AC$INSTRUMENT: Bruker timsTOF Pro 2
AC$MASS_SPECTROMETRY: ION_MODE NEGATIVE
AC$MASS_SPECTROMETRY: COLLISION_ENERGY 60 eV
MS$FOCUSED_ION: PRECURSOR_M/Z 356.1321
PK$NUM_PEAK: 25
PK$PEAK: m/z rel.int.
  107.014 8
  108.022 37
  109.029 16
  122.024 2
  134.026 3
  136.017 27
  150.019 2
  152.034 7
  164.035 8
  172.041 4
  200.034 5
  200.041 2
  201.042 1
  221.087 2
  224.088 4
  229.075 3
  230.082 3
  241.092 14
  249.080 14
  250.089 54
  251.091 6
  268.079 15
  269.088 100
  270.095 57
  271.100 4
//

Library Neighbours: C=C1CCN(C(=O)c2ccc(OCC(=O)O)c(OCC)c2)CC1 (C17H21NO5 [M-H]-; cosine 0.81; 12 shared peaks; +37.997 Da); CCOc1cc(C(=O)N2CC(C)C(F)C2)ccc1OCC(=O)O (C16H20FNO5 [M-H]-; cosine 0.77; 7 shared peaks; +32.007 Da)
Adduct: [M-H]-
Neutral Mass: 357.1388
Formula: C17H21F2NO5
Name: 2-[4-(4,4-difluoroazepane-1-carbonyl)-2-ethoxyphenoxy]acetic acid
Smiles: CCOc1cc(C(=O)N2CCCC(F)(F)CC2)ccc1OCC(=O)O
